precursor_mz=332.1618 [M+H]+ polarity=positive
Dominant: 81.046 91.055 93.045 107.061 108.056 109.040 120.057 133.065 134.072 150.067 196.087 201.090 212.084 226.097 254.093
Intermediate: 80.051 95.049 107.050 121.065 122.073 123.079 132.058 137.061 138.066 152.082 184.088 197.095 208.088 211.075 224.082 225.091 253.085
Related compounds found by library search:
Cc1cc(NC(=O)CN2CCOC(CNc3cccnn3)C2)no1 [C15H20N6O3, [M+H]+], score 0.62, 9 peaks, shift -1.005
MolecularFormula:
C17H21N3O4
How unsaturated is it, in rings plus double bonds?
9
Predicted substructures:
alcohol; methoxy; benzene ring; morpholine; pyrimidine
Annotated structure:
COc1ccc(C2CN(c3nccc(CO)n3)CCO2)cc1OC
MS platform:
Bruker timsTOF Pro 2
CE:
60 eV
